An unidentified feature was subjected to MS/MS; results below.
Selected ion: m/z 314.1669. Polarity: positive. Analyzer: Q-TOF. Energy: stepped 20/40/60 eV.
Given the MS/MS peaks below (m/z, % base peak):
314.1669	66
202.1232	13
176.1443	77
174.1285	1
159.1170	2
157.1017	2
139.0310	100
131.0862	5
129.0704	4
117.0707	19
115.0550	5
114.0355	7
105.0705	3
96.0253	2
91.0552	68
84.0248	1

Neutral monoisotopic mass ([M+H]+): 314.1669 - 1.0073 = 313.1596 Da
Considering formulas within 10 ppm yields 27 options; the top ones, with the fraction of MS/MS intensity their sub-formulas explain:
C15H21F2N3O2 -1.8 ppm, 100%
C18H20FN3O +1.9 ppm, 100%
C16H25FNO2P -3.4 ppm, 100%
C15H24FN3OS -8.9 ppm, 100%
Tie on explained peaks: C18H20FN3O vs C15H21F2N3O2. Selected C18H20FN3O at +1.9 ppm, RDBE 10.
Assign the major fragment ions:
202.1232 C13H16NO+, loss of C5H5FN2
139.0310 C6H4FN2O+, loss of C12H17N
129.0704 C10H9+, loss of C8H12FN3O
Pieces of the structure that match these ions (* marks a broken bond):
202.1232 *C(=O)N1CCC(Cc2ccccc2)CC1
139.0310 *C(=O)Nc1ccncc1F
Our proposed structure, O=C(Nc1ccncc1F)N1CCC(Cc2ccccc2)CC1, matches the formula C18H20FN3O.
